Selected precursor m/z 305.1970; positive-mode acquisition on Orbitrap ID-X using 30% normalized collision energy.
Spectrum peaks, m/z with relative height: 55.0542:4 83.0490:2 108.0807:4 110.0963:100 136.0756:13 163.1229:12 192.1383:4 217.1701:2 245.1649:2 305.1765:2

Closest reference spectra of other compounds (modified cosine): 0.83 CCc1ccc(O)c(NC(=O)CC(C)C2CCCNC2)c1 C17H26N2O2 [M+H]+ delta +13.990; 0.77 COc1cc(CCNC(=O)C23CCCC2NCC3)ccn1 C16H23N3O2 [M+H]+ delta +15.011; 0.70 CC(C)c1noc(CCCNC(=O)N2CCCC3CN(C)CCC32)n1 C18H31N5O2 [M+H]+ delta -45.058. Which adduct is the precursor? [M+H]+. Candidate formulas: C16H24N4O2 (-0.7 ppm), C11H25ClN8 (+2.1 ppm), C9H24N10S (-2.9 ppm); 8 CHNOPSFCl formulas within 5 ppm. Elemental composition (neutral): C16H24N4O2. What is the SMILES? C1(n2cc(COC)nn2)CC2CCC(C1)N2C(=O)C1CCC1.
